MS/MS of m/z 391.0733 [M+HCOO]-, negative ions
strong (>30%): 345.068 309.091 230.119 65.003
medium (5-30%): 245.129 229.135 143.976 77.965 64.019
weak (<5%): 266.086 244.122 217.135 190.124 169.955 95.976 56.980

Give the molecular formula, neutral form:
C14H19ClN2O4S
What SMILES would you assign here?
CC(NC(=O)c1cc(S(N)(=O)=O)c(Cl)o1)C1CC2CCC1C2
Compound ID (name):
N-(1-{bicyclo[2.2.1]heptan-2-yl}ethyl)-5-chloro-4-sulfamoylfuran-2-carboxamide
MS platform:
Orbitrap ID-X, MSn scans merged into one pseudo-MS2
Which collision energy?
NCE 15/20/40/60 merged
